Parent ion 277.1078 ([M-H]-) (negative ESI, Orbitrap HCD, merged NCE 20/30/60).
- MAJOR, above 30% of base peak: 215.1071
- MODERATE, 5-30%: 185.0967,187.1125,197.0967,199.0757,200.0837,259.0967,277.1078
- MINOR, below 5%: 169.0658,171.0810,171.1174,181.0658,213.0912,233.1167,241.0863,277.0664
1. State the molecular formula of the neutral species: C15H18O5
2. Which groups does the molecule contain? lactone, ketone, alcohol
3. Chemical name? 11beta,13-Dihydrolactucin
4. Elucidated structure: CC1=C2C(=O)C=C(CO)C2C2OC(=O)C(C)C2C(O)C1
5. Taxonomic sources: Cichorium intybus, Cichorium endivia and 12 more
